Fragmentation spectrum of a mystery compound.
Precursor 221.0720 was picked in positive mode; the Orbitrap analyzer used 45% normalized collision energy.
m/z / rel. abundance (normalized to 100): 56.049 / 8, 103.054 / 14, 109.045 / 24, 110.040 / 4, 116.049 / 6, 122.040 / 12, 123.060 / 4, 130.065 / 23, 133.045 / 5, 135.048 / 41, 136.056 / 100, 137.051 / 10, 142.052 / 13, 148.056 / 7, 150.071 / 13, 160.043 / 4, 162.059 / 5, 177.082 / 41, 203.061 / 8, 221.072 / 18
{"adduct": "[M+H]+", "formula": "C11H9FN2O2", "smiles": "Cc1c(C(=O)O)cnn1-c1ccccc1F", "name": "1-(2-fluorophenyl)-5-methyl-1H-pyrazole-4-carboxylic acid"}
